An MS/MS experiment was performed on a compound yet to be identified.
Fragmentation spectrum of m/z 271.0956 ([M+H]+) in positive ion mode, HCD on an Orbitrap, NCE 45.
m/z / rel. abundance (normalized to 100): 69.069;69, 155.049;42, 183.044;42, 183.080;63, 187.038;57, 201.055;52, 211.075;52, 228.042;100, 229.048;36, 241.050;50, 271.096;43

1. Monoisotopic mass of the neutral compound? 270.0892
2. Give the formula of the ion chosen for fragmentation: C16H15O4+
3. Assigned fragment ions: 241.050 C14H9O4+; 211.075 C14H11O2+; 201.055 C12H9O3+; 187.038 C11H7O3+; 69.069 C5H9+
4. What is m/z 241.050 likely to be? C14H9O4+
5. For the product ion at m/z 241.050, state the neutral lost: C2H6
6. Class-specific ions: 69.069 = prenyl cation
7. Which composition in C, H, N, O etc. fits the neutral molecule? C16H14O4
8. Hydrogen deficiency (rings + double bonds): 10
9. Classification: Phenylpropanoids and polyketides / Coumarins and derivatives
10. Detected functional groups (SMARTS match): phenol, benzene ring, furan, prenyl
11. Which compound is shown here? Alloimperatorin
12. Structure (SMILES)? CC(C)=CCc1c2ccoc2c(O)c2oc(=O)ccc12
